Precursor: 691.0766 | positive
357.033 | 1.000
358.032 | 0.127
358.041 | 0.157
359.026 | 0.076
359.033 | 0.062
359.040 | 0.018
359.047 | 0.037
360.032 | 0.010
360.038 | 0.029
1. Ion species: [2M+Na]+
2. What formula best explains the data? C15H14N2O3S2
3. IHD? 10
4. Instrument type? Bruker timsTOF Pro 2
5. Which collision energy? 20 eV
6. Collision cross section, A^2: 246.1
